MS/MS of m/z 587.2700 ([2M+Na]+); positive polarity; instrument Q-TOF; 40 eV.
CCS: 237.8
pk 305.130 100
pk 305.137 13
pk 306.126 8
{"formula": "C14H22N2O2S", "fragments": "305.130 C14H22N2NaO2S+"}
